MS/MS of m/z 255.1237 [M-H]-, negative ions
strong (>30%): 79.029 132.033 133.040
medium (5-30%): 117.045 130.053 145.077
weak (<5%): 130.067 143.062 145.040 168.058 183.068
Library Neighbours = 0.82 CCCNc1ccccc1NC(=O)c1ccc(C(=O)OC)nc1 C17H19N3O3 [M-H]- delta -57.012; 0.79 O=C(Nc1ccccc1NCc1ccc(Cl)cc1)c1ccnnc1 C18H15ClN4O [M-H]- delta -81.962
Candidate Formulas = C14H16N4O (-5.6 ppm), C6H18ClFN8 (-6.7 ppm), C11H19F3O3 (+9.2 ppm); 13 CHNOPSFCl formulas within 10 ppm
Formula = C14H16N4O
Rdbe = 9
Smiles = CCCNc1ccccc1NC(=O)c1ccnnc1
Instrument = Bruker timsTOF Pro 2
Collision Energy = 60 eV
Ccs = 171.9
